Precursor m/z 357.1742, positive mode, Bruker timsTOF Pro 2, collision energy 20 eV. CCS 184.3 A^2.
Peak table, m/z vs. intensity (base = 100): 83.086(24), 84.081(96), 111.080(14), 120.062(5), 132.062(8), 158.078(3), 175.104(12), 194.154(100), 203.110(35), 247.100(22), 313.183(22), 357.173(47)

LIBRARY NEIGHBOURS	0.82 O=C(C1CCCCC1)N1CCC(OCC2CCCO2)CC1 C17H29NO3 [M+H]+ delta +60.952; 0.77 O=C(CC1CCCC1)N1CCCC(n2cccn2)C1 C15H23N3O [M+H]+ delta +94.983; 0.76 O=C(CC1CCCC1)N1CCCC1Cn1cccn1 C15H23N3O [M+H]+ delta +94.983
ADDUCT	[M+H]+
CANDIDATE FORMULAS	C16H22F2N4O3 (+2.6 ppm), C11H23ClF2N8O (+5.0 ppm), C11H20F4N8O (-7.6 ppm); 57 CHNOPSFCl formulas within 10 ppm
FORMULA	C16H22F2N4O3
FRAGMENTS	203.110 C8H13F2N4+; 194.154 C12H20NO+; 84.081 C5H10N+
SMILES	CC1(C)CC(C(=O)N2CCC(n3nnc(C(=O)O)c3C(F)F)CC2)C1
